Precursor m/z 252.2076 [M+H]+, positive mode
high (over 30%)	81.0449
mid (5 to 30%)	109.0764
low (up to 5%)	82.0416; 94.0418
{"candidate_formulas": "C14H25N3O (+2.2 ppm), C11H26FN3O2 (-2.3 ppm), C7H22FN9 (+8.4 ppm)", "formula": "C14H25N3O", "fragments": "109.0764 C6H9N2+; 81.0449 C4H5N2+", "name": "[(1-ethyl-1H-pyrazol-4-yl)methyl]({[(2R,3R)-2-(propan-2-yl)oxolan-3-yl]methyl})amine", "smiles": "CCn1cc(CNCC2CCOC2C(C)C)cn1", "instrument": "Bruker timsTOF Pro 2", "collision_energy": "60 eV", "ccs": "162.6"}
